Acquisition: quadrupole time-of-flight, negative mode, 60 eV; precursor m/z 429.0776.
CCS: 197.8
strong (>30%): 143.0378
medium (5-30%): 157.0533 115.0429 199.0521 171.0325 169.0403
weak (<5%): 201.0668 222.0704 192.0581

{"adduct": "[M-H]-", "formula": "C22H20Cl2N2O3", "rdbe": "13", "groups": "amide, benzene ring, pyridine, aryl chloride", "smiles": "O=C(NCC1(c2ccc(Cl)cc2Cl)CCOCC1)c1c[nH]c2ccccc2c1=O"}
